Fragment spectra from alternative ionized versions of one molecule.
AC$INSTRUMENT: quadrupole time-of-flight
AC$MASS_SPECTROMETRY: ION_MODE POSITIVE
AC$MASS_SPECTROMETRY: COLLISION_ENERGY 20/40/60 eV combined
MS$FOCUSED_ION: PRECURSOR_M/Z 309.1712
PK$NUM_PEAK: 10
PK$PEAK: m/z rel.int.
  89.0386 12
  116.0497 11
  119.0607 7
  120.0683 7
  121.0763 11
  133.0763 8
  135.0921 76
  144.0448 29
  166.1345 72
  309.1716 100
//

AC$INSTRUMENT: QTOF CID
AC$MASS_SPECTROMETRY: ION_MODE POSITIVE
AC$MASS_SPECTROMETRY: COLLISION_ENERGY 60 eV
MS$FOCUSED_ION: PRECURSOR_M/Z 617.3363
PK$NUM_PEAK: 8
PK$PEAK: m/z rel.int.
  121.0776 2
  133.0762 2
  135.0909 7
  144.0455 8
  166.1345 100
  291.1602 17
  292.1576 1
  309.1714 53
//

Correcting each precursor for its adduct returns 308.1639 from 309.1712 as [M+H]+; 308.1645 from 617.3363 as [2M+H]+.
formula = C18H20N4O
fragments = from the [M+H]+ precursor, 166.1345 C9H16N3+; 144.0448 C9H6NO+; 135.0921 C8H11N2+; 121.0763 C7H9N2+; 116.0497 C8H6N+
smiles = CN(CC1CCn2ccnc2C1)C(=O)c1cc2ccccc2[nH]1
